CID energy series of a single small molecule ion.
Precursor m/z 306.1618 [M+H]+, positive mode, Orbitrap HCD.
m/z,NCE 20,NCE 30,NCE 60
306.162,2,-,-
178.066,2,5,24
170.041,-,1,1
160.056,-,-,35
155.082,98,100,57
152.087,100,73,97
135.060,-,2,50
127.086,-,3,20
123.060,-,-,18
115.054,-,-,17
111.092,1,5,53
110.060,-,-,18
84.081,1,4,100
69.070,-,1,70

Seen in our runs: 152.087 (C9H11FN+) tops the low-energy scan, 84.081 (C5H10N+) tops the high-energy scan.
1. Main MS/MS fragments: 178.066 C10H9FNO+, 160.056 C10H7FN+, 155.082 C7H11N2O2+, 152.087 C9H11FN+, 135.060 C9H8F+, 127.086 C6H11N2O+, 123.060 C8H8F+, 115.054 C9H7+
2. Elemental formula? C16H20FN3O2
3. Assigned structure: O=C1NCCCCC1NC(=O)N1CCc2c(F)cccc2C1
